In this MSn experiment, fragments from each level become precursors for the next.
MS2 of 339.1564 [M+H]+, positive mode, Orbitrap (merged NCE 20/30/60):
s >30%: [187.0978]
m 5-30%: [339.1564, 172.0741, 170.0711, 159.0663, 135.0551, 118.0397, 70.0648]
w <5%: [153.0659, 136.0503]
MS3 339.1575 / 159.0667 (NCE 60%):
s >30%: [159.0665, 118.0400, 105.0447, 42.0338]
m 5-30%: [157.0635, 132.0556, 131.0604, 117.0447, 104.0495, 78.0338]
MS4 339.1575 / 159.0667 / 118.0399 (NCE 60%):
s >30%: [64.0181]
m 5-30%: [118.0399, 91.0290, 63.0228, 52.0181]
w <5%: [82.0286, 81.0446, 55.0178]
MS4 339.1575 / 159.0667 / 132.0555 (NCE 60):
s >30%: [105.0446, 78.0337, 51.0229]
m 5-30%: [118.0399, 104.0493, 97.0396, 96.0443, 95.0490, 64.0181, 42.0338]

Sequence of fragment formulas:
C17H19N6O2+, minus C9H12N2O2 gives C8H7N4+, minus C2H3N gives C6H4N3+
C17H19N6O2+, minus C9H12N2O2 gives C8H7N4+, minus CHN gives C7H6N3+
{"formula": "C17H18N6O2", "smiles": "CNC(=O)c1cc(OC2CCN(c3ncnc4[nH]ccc34)C2)ccn1"}
